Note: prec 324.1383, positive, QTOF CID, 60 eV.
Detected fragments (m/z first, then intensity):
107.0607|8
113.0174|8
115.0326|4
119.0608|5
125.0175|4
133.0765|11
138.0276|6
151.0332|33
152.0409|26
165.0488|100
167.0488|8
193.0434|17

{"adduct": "[M+H]+", "formula": "C15H21N3O3S", "smiles": "CCC(C)(NC(=O)CCc1csc2nc(C)cn12)C(=O)OC"}
